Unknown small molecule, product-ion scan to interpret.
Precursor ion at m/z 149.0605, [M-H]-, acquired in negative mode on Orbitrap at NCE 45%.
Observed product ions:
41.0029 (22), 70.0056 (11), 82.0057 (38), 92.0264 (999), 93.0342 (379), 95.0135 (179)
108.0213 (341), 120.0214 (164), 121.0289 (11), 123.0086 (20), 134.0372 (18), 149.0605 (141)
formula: C9H10O2
name: 4'-Hydroxypropiophenone
smiles: c1cc(C(=O)CC)ccc1O
